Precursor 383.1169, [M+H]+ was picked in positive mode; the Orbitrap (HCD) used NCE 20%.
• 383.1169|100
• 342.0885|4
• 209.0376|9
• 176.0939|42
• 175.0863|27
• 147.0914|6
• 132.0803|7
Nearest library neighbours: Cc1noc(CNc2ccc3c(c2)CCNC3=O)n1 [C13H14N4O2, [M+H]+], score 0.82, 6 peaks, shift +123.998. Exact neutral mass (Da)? 382.1100. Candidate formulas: C19H18N4O3S (-0.9 ppm), C14H19ClN8OS (+1.4 ppm), C14H22O12 (-3.9 ppm), C16H25ClFO5P (-4.2 ppm); 70 CHNOPSFCl formulas within 5 ppm. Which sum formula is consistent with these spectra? C19H18N4O3S. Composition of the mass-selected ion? C19H19N4O3S+. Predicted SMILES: O=C1CCCc2cc(NS(=O)(=O)c3cnn(-c4ccccc4)c3)ccc2N1.
